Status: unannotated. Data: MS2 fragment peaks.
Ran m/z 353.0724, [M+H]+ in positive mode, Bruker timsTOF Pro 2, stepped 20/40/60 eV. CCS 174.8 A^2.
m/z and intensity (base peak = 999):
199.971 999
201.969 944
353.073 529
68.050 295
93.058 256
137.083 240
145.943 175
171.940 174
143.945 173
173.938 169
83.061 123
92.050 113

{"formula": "C13H17BrN6O", "smiles": "CCn1cc(Br)cc1C(=O)NC1CNCC1n1ccnn1"}
